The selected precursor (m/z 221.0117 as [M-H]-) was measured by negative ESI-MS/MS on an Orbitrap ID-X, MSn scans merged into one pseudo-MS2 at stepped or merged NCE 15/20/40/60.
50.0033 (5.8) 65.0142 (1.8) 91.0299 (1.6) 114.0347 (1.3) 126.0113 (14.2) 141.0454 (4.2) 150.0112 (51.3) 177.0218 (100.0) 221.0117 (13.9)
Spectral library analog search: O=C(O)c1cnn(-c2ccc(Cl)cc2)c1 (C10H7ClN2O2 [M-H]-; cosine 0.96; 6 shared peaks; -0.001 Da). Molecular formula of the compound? C10H7ClN2O2. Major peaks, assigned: 177.0218 C9H6ClN2-; 141.0454 C9H5N2-; 50.0033 C3N-. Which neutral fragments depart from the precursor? CO2 (carbon dioxide) to 177.0218. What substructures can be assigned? carboxylic acid; benzene ring; pyrazole; aryl chloride. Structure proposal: O=C(O)c1cnn(-c2cccc(Cl)c2)c1. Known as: 1-(3-chlorophenyl)-1H-pyrazole-4-carboxylic acid.
